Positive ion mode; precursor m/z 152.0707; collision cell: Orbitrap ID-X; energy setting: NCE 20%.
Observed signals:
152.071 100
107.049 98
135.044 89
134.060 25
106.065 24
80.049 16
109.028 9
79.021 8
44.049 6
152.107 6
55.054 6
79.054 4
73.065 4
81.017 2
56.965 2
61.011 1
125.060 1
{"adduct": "[M+H-H2O]+", "formula": "C8H11NO3", "np_class": "Alkaloids; Tyrosine alkaloids; Phenylethylamines", "smiles": "NCC(O)c1ccc(O)c(O)c1", "name": "norepinephrine", "reported_from": "Vicia faba, Portulaca oleracea, Homo sapiens, among others"}
